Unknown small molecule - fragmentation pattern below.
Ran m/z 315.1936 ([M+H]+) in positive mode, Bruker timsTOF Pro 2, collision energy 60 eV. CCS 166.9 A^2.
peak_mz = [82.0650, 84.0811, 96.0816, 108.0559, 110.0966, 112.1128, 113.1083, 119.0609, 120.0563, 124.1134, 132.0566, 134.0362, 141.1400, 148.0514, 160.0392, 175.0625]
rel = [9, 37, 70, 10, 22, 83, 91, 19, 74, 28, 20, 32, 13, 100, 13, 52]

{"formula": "C16H22N6O", "smiles": "c1(C(=O)N2CCC3C2CCCN3C)c[nH]nc1-c1cnn(C)c1"}
